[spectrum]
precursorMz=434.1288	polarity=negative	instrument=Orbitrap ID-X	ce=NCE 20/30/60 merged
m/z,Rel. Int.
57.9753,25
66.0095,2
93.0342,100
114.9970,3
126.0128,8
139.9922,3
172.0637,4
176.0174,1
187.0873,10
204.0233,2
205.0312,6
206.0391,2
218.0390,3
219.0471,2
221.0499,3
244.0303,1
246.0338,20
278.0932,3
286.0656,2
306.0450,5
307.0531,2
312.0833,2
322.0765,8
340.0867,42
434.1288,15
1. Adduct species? [M-H]-
2. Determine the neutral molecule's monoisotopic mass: 435.1365
3. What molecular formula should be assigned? C22H21N5O3S
4. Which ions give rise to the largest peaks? 340.0867 C16H14N5O2S-, 322.0765 C16H12N5OS-, 246.0338 C11H8N3O2S-, 126.0128 C4H4N3S-, 93.0342 C6H5O-
5. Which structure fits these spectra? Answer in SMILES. Cc1c(C(=O)CSc2n[nH]c(COc3ccccc3)n2)c(=O)n(-c2ccccc2)n1C
